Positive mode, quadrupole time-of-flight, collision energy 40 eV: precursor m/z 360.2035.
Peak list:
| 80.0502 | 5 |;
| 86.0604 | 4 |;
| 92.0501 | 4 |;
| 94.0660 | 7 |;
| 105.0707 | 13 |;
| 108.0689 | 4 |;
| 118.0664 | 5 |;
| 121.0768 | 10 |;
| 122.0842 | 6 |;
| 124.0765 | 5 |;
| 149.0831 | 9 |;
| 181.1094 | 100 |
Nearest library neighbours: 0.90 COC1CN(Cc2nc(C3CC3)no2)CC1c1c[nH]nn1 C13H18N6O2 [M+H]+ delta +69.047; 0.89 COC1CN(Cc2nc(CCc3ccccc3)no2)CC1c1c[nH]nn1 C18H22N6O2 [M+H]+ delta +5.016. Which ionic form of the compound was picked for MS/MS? [M+H]+. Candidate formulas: C18H25N5O3 (+1.3 ppm), C12H26N9O2P (+4.2 ppm), C13H25F4N5O2 (+5.0 ppm), C17H29NO7 (+5.1 ppm), C16H24F3N5O (+8.2 ppm); 40 CHNOPSFCl formulas within 10 ppm. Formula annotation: C18H25N5O3. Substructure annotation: amide; methoxy; tertiary amine; benzene ring; pyrrolidine. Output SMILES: n1nc(C2CN(CC(=O)NCc3ccccc3COC)CC2OC)c[nH]1.
